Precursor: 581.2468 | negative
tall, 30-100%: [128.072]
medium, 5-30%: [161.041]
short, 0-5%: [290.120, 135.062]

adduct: [2M-H]-
formula: C16H18FNO3
precursor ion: C32H35F2N2O6-
fragments: 161.041 C10H6FO-; 128.072 C6H10NO2-
name: 1-[4-(3-fluorophenyl)but-3-enoyl]piperidine-4-carboxylic acid
smiles: O=C(O)C1CCN(C(=O)CC=Cc2cccc(F)c2)CC1
instrument: Bruker timsTOF Pro 2
collision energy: 60 eV
ccs: 241.7
